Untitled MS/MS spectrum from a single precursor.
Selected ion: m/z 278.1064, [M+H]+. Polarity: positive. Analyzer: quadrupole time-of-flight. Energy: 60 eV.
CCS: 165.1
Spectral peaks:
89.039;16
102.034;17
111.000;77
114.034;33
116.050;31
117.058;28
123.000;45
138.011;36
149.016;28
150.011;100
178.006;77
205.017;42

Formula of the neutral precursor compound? C14H16ClN3O
Structure, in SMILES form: c1ccc(-c2nn(C(C)(C)C)cc2C(N)=O)c(Cl)c1
Name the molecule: 1-tert-butyl-3-(2-chlorophenyl)-1H-pyrazole-4-carboxamide
